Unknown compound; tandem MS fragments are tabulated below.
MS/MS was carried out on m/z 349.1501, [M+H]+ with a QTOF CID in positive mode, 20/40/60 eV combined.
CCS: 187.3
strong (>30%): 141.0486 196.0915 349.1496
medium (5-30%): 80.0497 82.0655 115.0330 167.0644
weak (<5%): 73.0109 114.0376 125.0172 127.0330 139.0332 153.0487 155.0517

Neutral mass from [M+H]+: 349.1501 - 1.0073 = 348.1428 Da.
Of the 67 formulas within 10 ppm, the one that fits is C17H21FN4OS (+2.3 ppm, RDBE 9).
Which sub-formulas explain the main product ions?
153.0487 C7H9N2S+, loss of C10H13FN2O
141.0486 C6H9N2S+, loss of C11H13FN2O
82.0655 C5H8N+, loss of C12H14FN3OS
80.0497 C5H6N+, loss of C12H16FN3OS
In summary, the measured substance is c1cccc(NC(=O)CCN2CCN(c3ncc(C)s3)CC2)c1F, of composition C17H21FN4OS.
